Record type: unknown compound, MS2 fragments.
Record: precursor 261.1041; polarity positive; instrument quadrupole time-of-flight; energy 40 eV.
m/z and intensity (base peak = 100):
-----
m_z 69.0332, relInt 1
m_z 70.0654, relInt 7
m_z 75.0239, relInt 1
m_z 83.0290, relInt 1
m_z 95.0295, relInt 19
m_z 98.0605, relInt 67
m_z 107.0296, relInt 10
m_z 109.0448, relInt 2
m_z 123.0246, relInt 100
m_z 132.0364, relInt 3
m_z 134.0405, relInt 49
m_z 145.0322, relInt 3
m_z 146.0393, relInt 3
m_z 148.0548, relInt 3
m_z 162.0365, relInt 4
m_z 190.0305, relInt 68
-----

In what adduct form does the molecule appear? [M+H]+
Which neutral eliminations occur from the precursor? C4H9N (pyrrolidine) to 190.0305
Formula: C14H13FN2O2
Groups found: amide, benzene ring, pyrrolidine, aryl fluoride
2D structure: O=C(c1cc(-c2ccc(F)cc2)on1)N1CCCC1
